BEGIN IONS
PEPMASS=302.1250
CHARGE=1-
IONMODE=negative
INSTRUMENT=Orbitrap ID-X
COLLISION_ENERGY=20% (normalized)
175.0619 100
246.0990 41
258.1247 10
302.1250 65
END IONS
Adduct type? [M-H]-. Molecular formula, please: C14H17N5O3. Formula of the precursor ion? C14H16N5O3-. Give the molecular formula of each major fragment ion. 246.0990 C11H12N5O2-; 175.0619 C8H7N4O-. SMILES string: CCC(=O)NC(C)C(=O)Nc1cccc(-c2n[nH]c(=O)[nH]2)c1.
